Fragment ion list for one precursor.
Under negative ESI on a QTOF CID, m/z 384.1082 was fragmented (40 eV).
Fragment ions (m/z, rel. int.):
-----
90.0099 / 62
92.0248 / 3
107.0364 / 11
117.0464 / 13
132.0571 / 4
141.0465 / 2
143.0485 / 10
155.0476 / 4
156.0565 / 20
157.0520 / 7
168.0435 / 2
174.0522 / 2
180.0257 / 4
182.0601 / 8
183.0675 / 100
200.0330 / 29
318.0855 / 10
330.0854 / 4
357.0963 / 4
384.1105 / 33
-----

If [M-H]- is correct, the neutral compound is 384.1082 + 1.0073 = 385.1155 Da.
Note: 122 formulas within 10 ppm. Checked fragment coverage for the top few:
C14H20N5O6P +0.9 ppm, 100%
C19H14F3N5O +1.1 ppm, 100%
C16H15F4N5O2 -1.8 ppm, 100%
C13H16FN7O6 +2.3 ppm, 100%
C17H19N7S2 +3.0 ppm, 100%
The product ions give C19H14F3N5O and C17H19N7S2 the same support; formula: C19H14F3N5O (+1.1 ppm, RDBE 14).
Explained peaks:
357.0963 C18H12F3N4O-, loss of hydrogen cyanide (CHN)
330.0854 C17H11F3N3O-, loss of C2H2N2
200.0330 C9H5F3NO-, loss of C10H8N4
183.0675 C10H7N4-, loss of C9H6F3NO
156.0565 C9H6N3-, loss of C10H7F3N2O
107.0364 C4H3N4-, loss of C15H10F3NO
92.0248 C4H2N3-, loss of C15H11F3N2O
90.0099 C4N3-, loss of C15H13F3N2O
Each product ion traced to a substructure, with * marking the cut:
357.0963 *c1cnn(-c2ccc(C(=O)Nc3cc(C)cc(C(F)(F)F)c3)cc2)c1N
200.0330 *C(=O)Nc1cc(C)cc(C(F)(F)F)c1
183.0675 *c1ccc(-n2ncc(C#N)c2N)cc1
156.0565 *c1ccc(-n2ncc(*)c2N)cc1
Thus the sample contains 4-(5-amino-4-cyano-1H-pyrazol-1-yl)-N-[3-methyl-5-(trifluoromethyl)phenyl]benzamide (C19H14F3N5O), drawn as Cc1cc(NC(=O)c2ccc(-n3ncc(C#N)c3N)cc2)cc(C(F)(F)F)c1.
